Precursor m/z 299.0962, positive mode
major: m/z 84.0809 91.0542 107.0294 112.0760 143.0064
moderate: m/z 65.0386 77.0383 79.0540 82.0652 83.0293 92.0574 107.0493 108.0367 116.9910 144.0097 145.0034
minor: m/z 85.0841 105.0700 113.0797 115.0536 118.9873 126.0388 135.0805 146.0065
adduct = [M+H]+
neutral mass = 298.0884
formula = C14H16ClFN2O2
fragments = 143.0064 C7H5ClF+; 112.0760 C6H10NO+; 108.0367 C7H5F+; 107.0294 C7H4F+; 91.0542 C7H7+; 84.0809 C5H10N+; 82.0652 C5H8N+; 77.0383 C6H5+
smiles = CN1C(=O)CCCC1C(=O)NCc1ccc(Cl)c(F)c1
instrument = Bruker timsTOF Pro 2
collision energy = 60 eV
ccs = 171.5
